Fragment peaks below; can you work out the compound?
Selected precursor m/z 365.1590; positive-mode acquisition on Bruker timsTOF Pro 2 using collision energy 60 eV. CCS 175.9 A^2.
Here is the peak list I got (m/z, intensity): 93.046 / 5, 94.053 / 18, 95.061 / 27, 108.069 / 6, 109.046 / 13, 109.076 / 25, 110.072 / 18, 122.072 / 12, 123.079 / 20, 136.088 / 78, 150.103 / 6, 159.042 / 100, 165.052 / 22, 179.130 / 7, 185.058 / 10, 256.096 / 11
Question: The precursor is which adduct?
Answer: [M+H]+
Question: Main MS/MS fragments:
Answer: 159.042 C8H6F3+; 109.076 C6H9N2+; 95.061 C5H7N2+
Question: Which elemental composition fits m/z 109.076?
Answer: C6H9N2+
Question: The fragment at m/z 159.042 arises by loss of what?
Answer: C10H14N4O
Question: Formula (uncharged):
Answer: C18H19F3N4O
Question: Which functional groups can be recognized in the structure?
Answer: amide; benzene ring; piperazine; pyrimidine; trifluoromethyl
Question: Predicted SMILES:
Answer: Cc1nccc(N2CCN(C(=O)Cc3cccc(C(F)(F)F)c3)CC2)n1
